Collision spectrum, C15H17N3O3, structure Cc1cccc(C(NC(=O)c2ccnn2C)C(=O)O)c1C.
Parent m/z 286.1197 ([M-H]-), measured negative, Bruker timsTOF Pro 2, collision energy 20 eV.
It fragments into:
above 30% of base peak:
242.131 [C14H16N3O-]
5-30%:
81.046 [C4H5N2-] 132.081 [C9H10N-] 242.123
CCS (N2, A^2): 260.2
